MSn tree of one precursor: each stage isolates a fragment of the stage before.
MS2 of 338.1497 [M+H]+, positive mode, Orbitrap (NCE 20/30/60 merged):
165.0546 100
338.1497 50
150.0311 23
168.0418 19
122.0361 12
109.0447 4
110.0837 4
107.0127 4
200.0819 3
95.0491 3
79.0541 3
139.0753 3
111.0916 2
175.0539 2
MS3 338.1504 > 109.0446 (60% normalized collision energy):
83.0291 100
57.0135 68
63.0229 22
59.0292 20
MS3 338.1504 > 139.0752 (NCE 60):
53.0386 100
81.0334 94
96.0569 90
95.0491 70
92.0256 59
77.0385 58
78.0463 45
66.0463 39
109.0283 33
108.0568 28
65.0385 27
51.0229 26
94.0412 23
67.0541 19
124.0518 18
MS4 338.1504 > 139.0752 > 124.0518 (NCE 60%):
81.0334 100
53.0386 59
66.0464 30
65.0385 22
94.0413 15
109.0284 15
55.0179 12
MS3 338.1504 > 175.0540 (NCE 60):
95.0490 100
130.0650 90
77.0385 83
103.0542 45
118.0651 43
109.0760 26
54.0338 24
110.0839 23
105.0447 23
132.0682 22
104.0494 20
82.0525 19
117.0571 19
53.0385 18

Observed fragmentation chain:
C19H20N3O3+ -(C11H9N3O)-> C8H11O2+ -(CH3)-> C7H8O2+
formula: C19H19N3O3
smiles: COc1cccc(OC)c1C(=O)Nc1cnn(-c2ccccc2)c1C
